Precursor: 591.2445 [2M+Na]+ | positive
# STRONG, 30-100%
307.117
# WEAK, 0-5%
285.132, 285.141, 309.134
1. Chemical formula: C15H16N4O2
2. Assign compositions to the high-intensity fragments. 307.117 C15H16N4NaO2+
3. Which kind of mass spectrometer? Bruker timsTOF Pro 2
4. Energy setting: 40 eV
5. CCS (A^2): 237.6
